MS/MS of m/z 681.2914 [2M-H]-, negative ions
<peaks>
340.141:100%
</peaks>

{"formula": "C17H19N5O3", "instrument": "Bruker timsTOF Pro 2", "collision_energy": "20 eV", "ccs": "251.0"}
